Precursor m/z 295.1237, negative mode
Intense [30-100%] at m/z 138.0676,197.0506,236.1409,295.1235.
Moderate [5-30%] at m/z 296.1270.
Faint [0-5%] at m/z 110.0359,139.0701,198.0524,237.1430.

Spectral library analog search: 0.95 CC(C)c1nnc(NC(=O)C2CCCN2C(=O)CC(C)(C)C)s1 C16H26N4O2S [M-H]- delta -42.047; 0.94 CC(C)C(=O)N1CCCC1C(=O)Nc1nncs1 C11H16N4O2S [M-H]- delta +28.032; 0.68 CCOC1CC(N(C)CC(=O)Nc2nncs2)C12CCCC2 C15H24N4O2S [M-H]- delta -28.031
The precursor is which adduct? [M-H]-
Write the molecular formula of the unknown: C13H20N4O2S
What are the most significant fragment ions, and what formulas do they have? 197.0506 C7H9N4OS-
State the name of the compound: 1-(3,3-dimethylbutanoyl)-N-(1,3,4-thiadiazol-2-yl)pyrrolidine-2-carboxamide
What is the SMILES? n1csc(NC(=O)C2CCCN2C(=O)CC(C)(C)C)n1
Which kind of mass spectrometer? Bruker timsTOF Pro 2
Collision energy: stepped 20/40/60 eV
Collision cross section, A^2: 170.9
